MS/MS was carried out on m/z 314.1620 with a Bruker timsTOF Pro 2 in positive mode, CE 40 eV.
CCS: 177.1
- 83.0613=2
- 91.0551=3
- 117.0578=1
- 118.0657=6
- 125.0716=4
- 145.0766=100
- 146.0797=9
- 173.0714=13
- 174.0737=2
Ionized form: [M+H]+. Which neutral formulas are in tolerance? C16H19N5O2 (+2.7 ppm), C12H24FNO7 (+3.3 ppm), C15H23NO6 (+7.0 ppm); 27 CHNOPSFCl formulas within 10 ppm. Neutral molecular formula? C16H19N5O2. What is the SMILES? Cc1nc(C(C)(C)NC(=O)Cc2nn(C)c3ccccc23)no1.
